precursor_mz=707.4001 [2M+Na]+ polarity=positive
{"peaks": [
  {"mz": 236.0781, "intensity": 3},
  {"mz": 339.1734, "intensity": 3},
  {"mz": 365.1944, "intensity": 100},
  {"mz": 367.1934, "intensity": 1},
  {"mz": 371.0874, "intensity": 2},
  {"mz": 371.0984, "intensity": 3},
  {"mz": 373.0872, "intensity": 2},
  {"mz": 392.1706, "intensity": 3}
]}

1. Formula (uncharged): C19H26N4O2
2. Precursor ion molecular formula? C38H52N8NaO4+
3. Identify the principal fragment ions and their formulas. 365.1944 C19H26N4NaO2+
4. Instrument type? Bruker timsTOF Pro 2
5. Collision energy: stepped 20/40/60 eV
6. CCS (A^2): 258.3
